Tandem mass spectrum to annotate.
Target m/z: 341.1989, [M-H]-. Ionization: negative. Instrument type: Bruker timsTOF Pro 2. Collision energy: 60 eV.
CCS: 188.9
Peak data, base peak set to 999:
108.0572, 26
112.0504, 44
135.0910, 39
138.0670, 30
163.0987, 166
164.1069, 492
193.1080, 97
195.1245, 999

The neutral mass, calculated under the [M-H]- assumption, is 341.1989 + 1.0073 = 342.2062 Da.
Mass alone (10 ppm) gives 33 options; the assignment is C19H26N4O2, error +1.8 ppm, RDBE 9.
Interpretation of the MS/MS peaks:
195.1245 C9H15N4O-, loss of C10H10O
193.1080 C9H13N4O-, loss of C10H12O
164.1069 C10H14NO-, loss of C9H11N3O
163.0987 C8H11N4-, loss of C11H14O2
135.0910 C8H11N2-, loss of C11H14N2O2
112.0504 C4H6N3O-, loss of C15H19NO
Interpreted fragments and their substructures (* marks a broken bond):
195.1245 *N1CCCCC1c1nc(COC)n[nH]1
193.1080 *N1CCCCC1c1nc(COC)n[nH]1
164.1069 *N(*)C(=O)Cc1cc(C)ccc1C
163.0987 *Cc1n[nH]c(C2CCCCN2*)n1
Output: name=2-(2,5-dimethylphenyl)-1-{2-[3-(methoxymethyl)-1H-1,2,4-triazol-5-yl]piperidin-1-yl}ethan-1-one; formula=C19H26N4O2; smiles=COCc1n[nH]c(C2CCCCN2C(=O)Cc2cc(C)ccc2C)n1
Caveat: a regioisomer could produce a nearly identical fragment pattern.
